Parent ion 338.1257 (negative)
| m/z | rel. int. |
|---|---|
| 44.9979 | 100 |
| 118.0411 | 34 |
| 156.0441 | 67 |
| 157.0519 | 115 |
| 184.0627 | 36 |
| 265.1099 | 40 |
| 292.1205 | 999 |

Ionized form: [M+HCOO]-. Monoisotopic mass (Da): 293.1277. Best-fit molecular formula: C16H15N5O. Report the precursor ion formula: C17H16N5O3-. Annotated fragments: 292.1205 C16H14N5O-, 265.1099 C15H13N4O-, 184.0627 C9H6N5-, 157.0519 C8H5N4-, 156.0441 C8H4N4-. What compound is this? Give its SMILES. CC1=C(C(=O)Nc2cnn(-c3ncccc3C#N)c2)CCC1. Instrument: Orbitrap ID-X, MSn scans merged into one pseudo-MS2. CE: merged NCE 15/20/40/60.
